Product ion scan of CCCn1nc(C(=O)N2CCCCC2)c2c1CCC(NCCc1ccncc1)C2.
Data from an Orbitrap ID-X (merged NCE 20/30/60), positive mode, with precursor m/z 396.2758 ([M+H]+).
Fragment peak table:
303.2184 999
218.1290 702
94.0650 377
291.2185 162
189.1024 140
191.1180 139
207.1130 91
274.1917 57
396.2769 56
209.1286 53
147.0552 35
149.0709 27
176.0820 25
106.0651 25
206.1290 24
